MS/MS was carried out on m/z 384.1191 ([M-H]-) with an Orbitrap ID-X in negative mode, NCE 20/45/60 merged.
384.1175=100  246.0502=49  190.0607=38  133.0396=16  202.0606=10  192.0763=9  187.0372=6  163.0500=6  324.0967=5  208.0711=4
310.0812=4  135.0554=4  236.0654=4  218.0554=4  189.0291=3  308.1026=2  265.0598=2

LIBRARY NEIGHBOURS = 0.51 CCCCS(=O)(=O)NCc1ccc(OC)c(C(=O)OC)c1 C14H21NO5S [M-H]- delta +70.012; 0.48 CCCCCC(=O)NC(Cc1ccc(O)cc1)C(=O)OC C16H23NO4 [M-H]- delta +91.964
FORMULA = C19H19N3O6
PRECURSOR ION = C19H18N3O6-
FRAGMENTS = 246.0502 C11H8N3O4-; 202.0606 C10H8N3O2-; 192.0763 C9H10N3O2-; 190.0607 C9H8N3O2-; 133.0396 C7H5N2O-
SMILES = C12=C(COC1=O)Nc1c(c(=O)n(C)c(=O)n1C)C2c1cccc(OC)c1OC
